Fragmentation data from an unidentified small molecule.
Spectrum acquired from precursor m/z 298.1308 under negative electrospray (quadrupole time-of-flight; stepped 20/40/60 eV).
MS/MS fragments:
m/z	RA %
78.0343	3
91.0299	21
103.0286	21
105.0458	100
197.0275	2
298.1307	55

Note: [M-H]- assumed; M = 298.1308 + 1.0073 = 299.1381 Da.
Elemental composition C15H17N5O2 (-0.5 ppm, RDBE 10), picked from 24 formulas within 10 ppm.
Fragment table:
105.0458 C6H5N2-, loss of C9H11N3O2
103.0286 C6H3N2-, loss of C9H13N3O2
91.0299 C5H3N2-, loss of C10H13N3O2
78.0343 C5H4N-, loss of C10H12N4O2
These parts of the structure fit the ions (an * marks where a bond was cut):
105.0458 *c1cc(C#N)cn1C
103.0286 *c1cc(C#N)cn1C
91.0299 *c1cc(C#N)cn1*
78.0343 *c1cc(*)n(C)c1
The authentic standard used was 4-cyano-1-methyl-N-[(2S,3S)-2-(1-methyl-1H-imidazol-2-yl)oxolan-3-yl]-1H-pyrrole-2-carboxamide, C15H17N5O2, SMILES Cn1cc(C#N)cc1C(=O)NC1CCOC1c1nccn1C.
